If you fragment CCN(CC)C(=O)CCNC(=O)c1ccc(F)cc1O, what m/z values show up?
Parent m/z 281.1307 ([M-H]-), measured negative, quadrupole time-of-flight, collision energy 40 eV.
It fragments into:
HIGH, > 30 % at m/z 154.0310 [C7H5FNO2-]	136.0205 [C7H3FNO-]	111.0255 [C6H4FO-].
MID, 5–30 % at m/z 109.0096 [C6H2FO-]	91.0195.
LOW, ≤ 5 % at m/z 89.0033 [C6HO-]	86.0615 [C4H8NO-].
Collision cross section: 163.7
